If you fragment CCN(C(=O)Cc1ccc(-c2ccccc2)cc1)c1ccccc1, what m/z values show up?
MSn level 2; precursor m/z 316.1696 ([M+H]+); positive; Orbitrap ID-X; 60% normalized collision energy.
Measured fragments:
93.0570 7 C6H7N+
94.0648 16 C6H8N+
120.0441 3 C7H6NO+
120.0805 12 C8H10N+
122.0961 27 C8H12N+
152.0619 4 C12H8+
165.0699 3 C13H9+
167.0855 100 C13H11+
